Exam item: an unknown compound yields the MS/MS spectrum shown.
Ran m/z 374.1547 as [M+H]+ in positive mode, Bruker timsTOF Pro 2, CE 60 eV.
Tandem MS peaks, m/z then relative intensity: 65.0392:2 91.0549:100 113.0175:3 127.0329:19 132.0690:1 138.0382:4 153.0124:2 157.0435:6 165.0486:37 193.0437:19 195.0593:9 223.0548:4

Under [M+H]+, neutral M equals 374.1547 - 1.0073 = 373.1474 Da.
Elemental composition C19H23N3O3S (+3.8 ppm, RDBE 10), picked from 82 formulas within 10 ppm.
What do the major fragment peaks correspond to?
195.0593 C9H11N2OS+, loss of C10H13NO2
193.0437 C9H9N2OS+, loss of C10H15NO2
165.0486 C8H9N2S+, loss of C11H15NO3
127.0329 C5H7N2S+, loss of C14H17NO3
91.0549 C7H7+, loss of C12H17N3O3S; benzyl/tropylium
Identity: 2-(4-benzylmorpholin-2-yl)-N-{4H,6H,7H-pyrano[4,3-d][1,3]thiazol-2-yl}acetamide, C19H23N3O3S, structure O=C(CC1CN(Cc2ccccc2)CCO1)Nc1nc2c(s1)COCC2.
